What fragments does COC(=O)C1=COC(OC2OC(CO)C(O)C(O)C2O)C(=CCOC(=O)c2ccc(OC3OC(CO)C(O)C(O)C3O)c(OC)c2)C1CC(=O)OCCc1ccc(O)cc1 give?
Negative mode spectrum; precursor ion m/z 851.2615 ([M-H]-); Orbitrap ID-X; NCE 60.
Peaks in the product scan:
strong (>30%): 91.0186 108.0215 123.0449 152.0114 167.0347
medium (5-30%): 111.0085
